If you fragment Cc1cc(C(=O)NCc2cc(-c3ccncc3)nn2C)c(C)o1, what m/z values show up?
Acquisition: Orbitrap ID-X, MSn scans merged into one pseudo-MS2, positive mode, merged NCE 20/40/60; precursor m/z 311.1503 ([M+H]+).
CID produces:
(105.045 0.17) (117.057 0.06) (145.076 0.11) (160.087 0.12)[C9H10N3+] (172.087 1.00)[C10H10N3+] (189.113 0.08)[C10H13N4+] (215.093 0.27)[C11H11N4O+] (311.150 0.66)[C17H19N4O2+]
